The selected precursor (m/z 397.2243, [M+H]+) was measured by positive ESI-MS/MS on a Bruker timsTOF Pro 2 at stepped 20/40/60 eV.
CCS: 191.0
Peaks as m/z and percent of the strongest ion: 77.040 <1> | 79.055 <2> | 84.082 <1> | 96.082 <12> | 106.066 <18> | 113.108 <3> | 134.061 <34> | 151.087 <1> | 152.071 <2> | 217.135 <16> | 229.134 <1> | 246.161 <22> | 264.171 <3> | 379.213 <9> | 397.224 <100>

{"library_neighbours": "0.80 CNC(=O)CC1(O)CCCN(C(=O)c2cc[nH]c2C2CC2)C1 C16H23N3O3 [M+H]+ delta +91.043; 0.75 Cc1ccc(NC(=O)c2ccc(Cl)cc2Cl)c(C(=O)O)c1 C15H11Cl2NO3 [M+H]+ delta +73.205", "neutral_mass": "396.2161", "candidate_formulas": "C19H35ClF2N2S (-1.8 ppm), C22H28N4O3 (+2.2 ppm), C18H33FO8 (+2.7 ppm); 63 CHNOPSFCl formulas within 10 ppm", "formula": "C22H28N4O3", "fragments": "246.161 C14H20N3O+; 134.061 C8H8NO+; 106.066 C7H8N+", "name": "N-({4-hydroxy-1-[2-(4-methylpyridin-3-yl)acetyl]piperidin-4-yl}methyl)-2-(4-methylpyridin-3-yl)acetamide", "smiles": "Cc1ccncc1CC(=O)NCC1(O)CCN(C(=O)Cc2cnccc2C)CC1"}
